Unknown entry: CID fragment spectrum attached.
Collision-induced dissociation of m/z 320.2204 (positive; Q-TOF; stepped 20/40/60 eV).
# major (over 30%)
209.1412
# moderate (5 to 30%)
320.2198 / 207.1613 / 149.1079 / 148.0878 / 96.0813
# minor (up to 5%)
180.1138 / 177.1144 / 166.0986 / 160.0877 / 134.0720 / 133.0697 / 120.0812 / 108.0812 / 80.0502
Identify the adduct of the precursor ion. [M+H]+. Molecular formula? C15H25N7O. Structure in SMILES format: COCc1n[nH]c(C2CCCCN2Cc2ncnn2C(C)C)n1. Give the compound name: 2-[3-(methoxymethyl)-1H-1,2,4-triazol-5-yl]-1-{[1-(propan-2-yl)-1H-1,2,4-triazol-5-yl]methyl}piperidine.
